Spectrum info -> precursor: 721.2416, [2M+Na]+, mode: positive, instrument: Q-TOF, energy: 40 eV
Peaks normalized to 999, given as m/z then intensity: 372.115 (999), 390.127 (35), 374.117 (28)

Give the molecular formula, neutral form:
C17H20FN3O2S
Can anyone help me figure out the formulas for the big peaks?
372.115 C17H20FN3NaO2S+
